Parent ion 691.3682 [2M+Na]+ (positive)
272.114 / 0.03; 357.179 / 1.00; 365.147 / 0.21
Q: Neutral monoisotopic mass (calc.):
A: 334.1893
Q: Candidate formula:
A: C18H26N2O4
Q: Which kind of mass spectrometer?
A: Bruker timsTOF Pro 2
Q: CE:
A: 40 eV
Q: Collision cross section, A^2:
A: 260.9
